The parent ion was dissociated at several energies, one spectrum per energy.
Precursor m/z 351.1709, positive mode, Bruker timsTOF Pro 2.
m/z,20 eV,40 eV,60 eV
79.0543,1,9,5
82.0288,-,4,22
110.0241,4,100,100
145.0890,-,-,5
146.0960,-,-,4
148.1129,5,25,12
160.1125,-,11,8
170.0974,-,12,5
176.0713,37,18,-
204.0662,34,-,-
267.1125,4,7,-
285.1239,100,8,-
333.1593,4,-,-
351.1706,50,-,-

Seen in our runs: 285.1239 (C16H17N2O3+) tops the low-energy scan, 110.0241 (C5H4NO2+) tops the high-energy scan.
What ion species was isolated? [M+H]+. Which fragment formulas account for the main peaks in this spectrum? 285.1239 C16H17N2O3+, 204.0662 C11H10NO3+, 176.0713 C10H10NO2+, 170.0974 C12H12N+, 160.1125 C11H14N+, 148.1129 C10H14N+, 110.0241 C5H4NO2+, 82.0288 C4H4NO+. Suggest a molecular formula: C21H22N2O3. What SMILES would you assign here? O=C(CN1C(=O)C2C3C=CC(C3)C2C1=O)Nc1cccc2c1CCCC2.
